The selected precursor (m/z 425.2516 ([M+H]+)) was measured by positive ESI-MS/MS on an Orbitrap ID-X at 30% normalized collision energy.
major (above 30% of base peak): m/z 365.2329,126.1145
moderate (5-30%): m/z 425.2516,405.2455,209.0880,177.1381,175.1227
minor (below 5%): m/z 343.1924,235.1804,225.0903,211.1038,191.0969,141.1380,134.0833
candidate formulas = C22H31F3N4O (-1.6 ppm), C27H36O2S (+1.7 ppm), C17H37N4O6P (-1.8 ppm), C18H37ClN4O5 (-2.2 ppm), C22H36F4OS (+4.8 ppm); 34 CHNOPSFCl formulas within 5 ppm
formula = C22H31F3N4O
fragments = 405.2455 C22H31F2N4O+, 365.2329 C22H29N4O+, 343.1924 C19H24FN4O+, 209.0880 C11H11F2N2+, 177.1381 C11H17N2+, 175.1227 C11H15N2+, 141.1380 C8H17N2+, 126.1145 C7H14N2+
smiles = CC(C)N1CCN(CC#CCOC2CCN(c3ccc(C(F)(F)F)nc3)CC2)CC1
